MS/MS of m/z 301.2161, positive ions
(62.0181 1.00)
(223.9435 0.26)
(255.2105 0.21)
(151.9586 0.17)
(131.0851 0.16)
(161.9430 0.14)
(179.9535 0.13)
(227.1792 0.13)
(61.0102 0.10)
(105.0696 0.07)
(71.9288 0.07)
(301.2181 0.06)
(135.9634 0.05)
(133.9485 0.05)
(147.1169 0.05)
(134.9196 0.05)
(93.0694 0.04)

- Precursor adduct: [M+H-H2O]+
- Suggest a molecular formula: C20H30O3
- Assign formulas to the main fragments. 255.2105 C19H27+, 227.1792 C17H23+, 147.1169 C11H15+, 131.0851 C10H11+, 105.0696 C8H9+, 93.0694 C7H9+
- Anyone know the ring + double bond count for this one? 6
- Predicted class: Lipids and lipid-like molecules > Prenol lipids
- Natural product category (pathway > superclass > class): Terpenoids / Diterpenoids
- In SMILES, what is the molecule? C123CCC4C5(C)CCCC4(COC5=O)C1CCC(C2)C(C)(O)C3
- Can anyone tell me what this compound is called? Tripterifordin
- From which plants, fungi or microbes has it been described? Tripterygium wilfordii
- Which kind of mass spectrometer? Orbitrap ID-X
- Energy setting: NCE 30
